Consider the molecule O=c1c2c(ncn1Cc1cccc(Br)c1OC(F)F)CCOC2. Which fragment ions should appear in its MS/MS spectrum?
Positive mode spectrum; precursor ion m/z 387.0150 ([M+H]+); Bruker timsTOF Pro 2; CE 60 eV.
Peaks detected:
DOMINANT (30-100%) at m/z 108.037	184.960 [C7H6BrO+]	186.957.
INTERMEDIATE (5-30%) at m/z 77.039	78.047	90.047	107.029	168.964 [C7H6Br+].
Collision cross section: 171.6
